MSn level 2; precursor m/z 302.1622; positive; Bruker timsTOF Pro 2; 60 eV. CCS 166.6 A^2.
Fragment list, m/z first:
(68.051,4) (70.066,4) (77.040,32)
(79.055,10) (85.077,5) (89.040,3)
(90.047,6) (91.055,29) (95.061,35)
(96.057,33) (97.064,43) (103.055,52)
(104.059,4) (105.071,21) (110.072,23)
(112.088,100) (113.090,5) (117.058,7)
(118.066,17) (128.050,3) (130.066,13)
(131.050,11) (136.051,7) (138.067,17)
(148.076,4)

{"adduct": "[M+H]+", "formula": "C15H19N5O2", "smiles": "Cn1cc(C)c(NC(=O)NCCc2cccc(C(N)=O)c2)n1", "name": "3-(2-{[(1,4-dimethyl-1H-pyrazol-3-yl)carbamoyl]amino}ethyl)benzamide"}
